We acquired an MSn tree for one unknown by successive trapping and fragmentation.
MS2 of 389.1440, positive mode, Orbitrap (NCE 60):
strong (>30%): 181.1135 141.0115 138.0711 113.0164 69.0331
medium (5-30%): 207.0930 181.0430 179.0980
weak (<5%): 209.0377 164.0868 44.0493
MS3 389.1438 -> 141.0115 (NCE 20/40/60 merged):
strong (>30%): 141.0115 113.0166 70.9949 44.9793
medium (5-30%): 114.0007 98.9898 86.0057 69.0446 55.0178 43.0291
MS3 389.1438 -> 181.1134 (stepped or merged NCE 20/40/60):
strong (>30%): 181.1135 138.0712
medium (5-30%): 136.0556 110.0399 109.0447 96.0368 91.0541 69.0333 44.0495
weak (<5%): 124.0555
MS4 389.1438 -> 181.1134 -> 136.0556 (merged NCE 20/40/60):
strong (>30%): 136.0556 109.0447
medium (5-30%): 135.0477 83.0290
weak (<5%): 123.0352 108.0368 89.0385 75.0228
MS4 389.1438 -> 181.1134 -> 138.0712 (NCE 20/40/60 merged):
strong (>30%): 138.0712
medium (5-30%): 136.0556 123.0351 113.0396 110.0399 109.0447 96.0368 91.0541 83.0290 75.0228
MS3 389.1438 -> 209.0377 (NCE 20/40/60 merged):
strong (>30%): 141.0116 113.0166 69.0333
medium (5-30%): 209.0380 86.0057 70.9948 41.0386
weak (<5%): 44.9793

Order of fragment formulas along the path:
C19H22FN4O2S+ -(C14H17FN2O)-> C5H5N2OS+
C19H22FN4O2S+ -(C9H8N2O2S)-> C10H14FN2+ -(C2H7N)-> C8H7FN+
C19H22FN4O2S+ -(C9H8N2O2S)-> C10H14FN2+ -(C2H5N)-> C8H9FN+
C19H22FN4O2S+ -(C10H13FN2)-> C9H9N2O2S+
1. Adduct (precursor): [M+H]+
2. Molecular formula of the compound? C19H21FN4O2S
3. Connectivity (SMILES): O=C(Nc1nc(CC(=O)N2CCN(c3ccc(F)cc3)CC2)cs1)C1CC1
